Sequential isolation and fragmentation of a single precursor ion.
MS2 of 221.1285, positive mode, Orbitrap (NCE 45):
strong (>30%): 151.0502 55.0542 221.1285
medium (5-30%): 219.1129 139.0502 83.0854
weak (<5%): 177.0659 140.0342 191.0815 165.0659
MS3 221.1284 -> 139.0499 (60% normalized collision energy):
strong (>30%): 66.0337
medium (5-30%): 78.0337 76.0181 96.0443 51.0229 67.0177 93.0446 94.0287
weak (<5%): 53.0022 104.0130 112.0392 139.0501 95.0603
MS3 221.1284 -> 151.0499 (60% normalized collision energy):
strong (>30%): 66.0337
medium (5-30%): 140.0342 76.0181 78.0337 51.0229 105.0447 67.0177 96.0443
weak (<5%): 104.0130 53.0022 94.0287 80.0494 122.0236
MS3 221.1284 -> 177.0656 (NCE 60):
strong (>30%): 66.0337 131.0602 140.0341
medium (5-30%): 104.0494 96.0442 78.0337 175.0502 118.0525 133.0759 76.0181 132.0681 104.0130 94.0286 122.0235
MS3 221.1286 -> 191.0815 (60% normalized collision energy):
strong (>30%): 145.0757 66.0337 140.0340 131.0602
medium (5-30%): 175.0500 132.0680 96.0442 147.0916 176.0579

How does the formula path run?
C12H17N2O2+ -(C6H10)-> C6H7N2O2+
C12H17N2O2+ -(C5H10)-> C7H7N2O2+
C12H17N2O2+ -(C3H8)-> C9H9N2O2+
C12H17N2O2+ -(C2H6)-> C10H11N2O2+
- Precursor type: [M+H]+
- Determine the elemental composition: C12H16N2O2
- Structure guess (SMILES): CC1CCCN(c2cc(C(=O)O)ccn2)C1
